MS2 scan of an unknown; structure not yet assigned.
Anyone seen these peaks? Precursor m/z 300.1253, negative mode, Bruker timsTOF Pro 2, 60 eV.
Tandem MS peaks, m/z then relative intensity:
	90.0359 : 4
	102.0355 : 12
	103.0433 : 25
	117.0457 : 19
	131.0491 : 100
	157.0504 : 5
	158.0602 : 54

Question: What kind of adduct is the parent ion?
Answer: [M-H]-
Question: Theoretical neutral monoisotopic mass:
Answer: 301.1327
Question: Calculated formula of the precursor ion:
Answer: C18H14N5-
Question: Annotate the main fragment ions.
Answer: 158.0602 C8H6N4-, 103.0433 C7H5N-, 102.0355 C7H4N-, 90.0359 C6H4N-
Question: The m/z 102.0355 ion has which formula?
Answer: C7H4N-
Question: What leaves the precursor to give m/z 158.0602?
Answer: C10H8N
Question: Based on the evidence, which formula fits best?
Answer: C18H15N5
Question: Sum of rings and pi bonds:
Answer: 14
Question: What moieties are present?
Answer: aniline nitrogen, benzene ring, pyridine
Question: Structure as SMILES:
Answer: c1cc(NCc2cccc3cccnc23)cc(-c2nnc[nH]2)c1
